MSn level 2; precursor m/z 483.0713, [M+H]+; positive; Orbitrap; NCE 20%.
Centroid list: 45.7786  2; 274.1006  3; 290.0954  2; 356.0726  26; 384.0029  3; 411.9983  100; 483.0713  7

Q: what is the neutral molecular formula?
C20H20ClFN4O3S2
What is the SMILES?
Cc1csc(-c2cc(S(=O)(=O)Nc3cc(F)ccc3Cl)cn2CC(=O)N2CCCC2)n1
